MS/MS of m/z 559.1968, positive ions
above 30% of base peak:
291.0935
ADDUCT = [2M+Na]+
FORMULA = C10H15F3N2O3
INSTRUMENT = Bruker timsTOF Pro 2
COLLISION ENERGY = 40 eV
CCS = 211.6
